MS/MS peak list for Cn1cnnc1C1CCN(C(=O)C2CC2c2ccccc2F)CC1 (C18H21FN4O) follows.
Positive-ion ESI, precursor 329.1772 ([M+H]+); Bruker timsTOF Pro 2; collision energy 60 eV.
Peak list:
| m/z | rel. int. |
|---|---|
| 82.066 | 24 |
| 84.056 | 13 |
| 109.045 | 35 |
| 115.055 | 60 |
| 125.039 | 30 |
| 133.045 | 29 |
| 135.061 | 31 |
| 145.045 | 100 |
| 150.103 | 25 |
| 163.056 | 6 |
| 167.130 | 27 |
| 173.052 | 11 |
Collision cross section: 172.0
